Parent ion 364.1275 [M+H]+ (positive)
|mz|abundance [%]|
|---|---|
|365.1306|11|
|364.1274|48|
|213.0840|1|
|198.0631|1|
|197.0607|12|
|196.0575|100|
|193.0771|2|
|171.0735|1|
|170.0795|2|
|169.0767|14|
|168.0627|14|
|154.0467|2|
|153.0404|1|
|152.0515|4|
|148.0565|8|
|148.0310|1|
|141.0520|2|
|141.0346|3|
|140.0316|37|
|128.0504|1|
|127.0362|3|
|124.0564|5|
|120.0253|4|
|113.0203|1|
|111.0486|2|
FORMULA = C18H16F3N3O2
SMILES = O=C(CCc1cncc(F)c1)NC1CC(=O)N(c2c(F)cccc2F)C1
INSTRUMENT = Bruker timsTOF Pro 2
COLLISION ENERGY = 20/40/60 eV combined
CCS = 172.5
